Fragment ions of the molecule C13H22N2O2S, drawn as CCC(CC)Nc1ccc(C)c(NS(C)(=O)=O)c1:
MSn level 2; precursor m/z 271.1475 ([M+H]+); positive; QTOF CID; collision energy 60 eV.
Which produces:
    77.0388|39
    78.0337|3
    78.0468|17
    79.0415|2
    80.0496|5
    93.0580|5
    94.0656|50
    104.0501|100
    105.0575|71
    106.0549|7
    106.0653|12
    121.0768|73
